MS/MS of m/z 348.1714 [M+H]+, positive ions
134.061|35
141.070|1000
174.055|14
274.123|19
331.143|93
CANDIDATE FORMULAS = C21H21N3O2 (+2.2 ppm), C26H21N (-9.4 ppm), C11H25N9S2 (-9.5 ppm); 52 CHNOPSFCl formulas within 10 ppm
FORMULA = C21H21N3O2
SMILES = CN(Cc1cccc(C(N)=O)c1)C(=O)NCc1ccc2ccccc2c1
NAME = 3-{[methyl({[(naphthalen-2-yl)methyl]carbamoyl})amino]methyl}benzamide
INSTRUMENT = Bruker timsTOF Pro 2
COLLISION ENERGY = 20 eV
CCS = 183.7
